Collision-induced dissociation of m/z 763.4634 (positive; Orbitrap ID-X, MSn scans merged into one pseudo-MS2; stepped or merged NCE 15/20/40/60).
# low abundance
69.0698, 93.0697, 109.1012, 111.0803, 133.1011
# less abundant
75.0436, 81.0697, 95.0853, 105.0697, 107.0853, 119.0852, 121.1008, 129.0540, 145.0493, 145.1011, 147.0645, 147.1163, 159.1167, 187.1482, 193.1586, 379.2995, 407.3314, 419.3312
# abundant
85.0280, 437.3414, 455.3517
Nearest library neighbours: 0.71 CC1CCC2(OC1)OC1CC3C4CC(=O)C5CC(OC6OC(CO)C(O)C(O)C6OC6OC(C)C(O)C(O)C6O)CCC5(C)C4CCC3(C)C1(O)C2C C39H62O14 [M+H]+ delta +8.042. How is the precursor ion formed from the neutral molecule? [M+H-H2O]+. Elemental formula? C42H68O13. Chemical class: Lipids and lipid-like molecules > Prenol lipids. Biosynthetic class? Terpenoids / Triterpenoids / Oleanane triterpenoids. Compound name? saikosaponin B. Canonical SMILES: CC1OC(OC2CCC3(C)C(CCC4(C)C3C=CC3=C5CC(C)(C)CCC5(CO)C(O)CC34C)C2(C)CO)C(O)C(OC2OC(CO)C(O)C(O)C2O)C1O. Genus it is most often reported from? Bupleurum.
